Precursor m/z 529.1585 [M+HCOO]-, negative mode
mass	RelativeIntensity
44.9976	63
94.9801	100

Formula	C24H28N4O3S2
Precursor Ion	C25H29N4O5S2-
Groups	amide; sulfonamide; benzene ring; piperazine; pyrrolidine; thiazole
Smiles	c1cc(C)c2nc(N3CCN(C(=O)c4ccc(S(=O)(=O)N5CCCC5)cc4)CC3)sc2c1C
Instrument	Orbitrap ID-X
Collision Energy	NCE 20
